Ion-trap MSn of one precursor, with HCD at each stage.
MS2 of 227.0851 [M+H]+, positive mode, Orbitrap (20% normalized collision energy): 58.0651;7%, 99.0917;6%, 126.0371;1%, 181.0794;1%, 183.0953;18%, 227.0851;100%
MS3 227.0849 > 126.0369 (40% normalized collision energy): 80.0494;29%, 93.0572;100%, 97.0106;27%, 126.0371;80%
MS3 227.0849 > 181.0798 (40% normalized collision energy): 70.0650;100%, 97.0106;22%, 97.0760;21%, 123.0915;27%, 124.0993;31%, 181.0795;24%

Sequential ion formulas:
C10H15N2O2S+ -(C4H7NO2)-> C6H8NS+
C10H15N2O2S+ -(CH2O2)-> C9H13N2S+
1. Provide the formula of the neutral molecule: C10H14N2O2S
2. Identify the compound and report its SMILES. CN1CCN(c2ccc(C(=O)O)s2)CC1
